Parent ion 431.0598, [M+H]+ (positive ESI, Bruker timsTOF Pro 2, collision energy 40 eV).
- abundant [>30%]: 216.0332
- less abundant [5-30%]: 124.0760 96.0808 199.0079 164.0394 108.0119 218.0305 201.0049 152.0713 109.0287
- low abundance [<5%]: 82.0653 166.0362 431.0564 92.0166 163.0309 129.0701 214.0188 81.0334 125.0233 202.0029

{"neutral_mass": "430.0521", "precursor_ion": "C18H21Cl2N2O4S+", "formula": "C18H20Cl2N2O4S", "smiles": "Cc1oc(S(=O)(=O)N(C)C)cc1C(=O)N1CCc2c(Cl)cc(Cl)cc2C1C"}
